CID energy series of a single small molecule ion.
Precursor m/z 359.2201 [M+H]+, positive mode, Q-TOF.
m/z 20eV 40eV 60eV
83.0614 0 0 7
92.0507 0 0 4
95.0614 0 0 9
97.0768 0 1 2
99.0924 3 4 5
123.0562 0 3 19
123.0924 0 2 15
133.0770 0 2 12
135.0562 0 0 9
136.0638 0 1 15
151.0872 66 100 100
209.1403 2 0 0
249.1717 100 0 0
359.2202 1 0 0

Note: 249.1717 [C13H21N4O+] is the top peak at low CE, replaced by 151.0872 [C8H11N2O+] once the energy is high.
Question: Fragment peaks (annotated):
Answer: 249.1717 C13H21N4O+; 151.0872 C8H11N2O+; 133.0770 C8H9N2+; 123.0924 C7H11N2+; 123.0562 C6H7N2O+
Question: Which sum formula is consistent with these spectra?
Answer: C18H26N6O2
Question: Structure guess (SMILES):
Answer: Cc1n[nH]c(C(C)C)c1C(=O)N1CCN(C)C(c2nc(C3CC3)no2)C1
